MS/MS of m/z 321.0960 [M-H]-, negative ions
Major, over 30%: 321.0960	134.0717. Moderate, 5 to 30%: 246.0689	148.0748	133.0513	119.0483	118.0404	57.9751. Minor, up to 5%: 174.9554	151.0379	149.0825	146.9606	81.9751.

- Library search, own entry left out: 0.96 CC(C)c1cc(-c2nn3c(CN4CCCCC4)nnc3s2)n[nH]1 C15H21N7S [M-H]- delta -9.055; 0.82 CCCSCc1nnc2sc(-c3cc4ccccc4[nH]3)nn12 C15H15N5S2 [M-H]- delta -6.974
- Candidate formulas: C13H18N6S2 (-0.5 ppm), C12H19F5O2S (+2.1 ppm), C12H14N6O5 (+2.2 ppm), C11H19ClN4O5 (-3.5 ppm), C9H18ClF3N4O3 (+4.1 ppm); 32 CHNOPSFCl formulas within 5 ppm
- Formula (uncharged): C13H18N6S2
- Structural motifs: thioether; pyrazole
- Top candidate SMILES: CCCSCc1nnc2sc(-c3cc(C(C)C)[nH]n3)nn12
- Instrument: Orbitrap ID-X
- CE: stepped or merged NCE 20/45/60
